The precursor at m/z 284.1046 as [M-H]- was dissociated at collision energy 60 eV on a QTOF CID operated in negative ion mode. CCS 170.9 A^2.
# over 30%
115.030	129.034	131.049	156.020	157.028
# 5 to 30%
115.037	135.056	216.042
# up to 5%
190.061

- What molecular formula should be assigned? C15H15N3O3
- Suggested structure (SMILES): COC(=O)c1cccc2[nH]c(NC(=O)C3=CCCC3)nc12
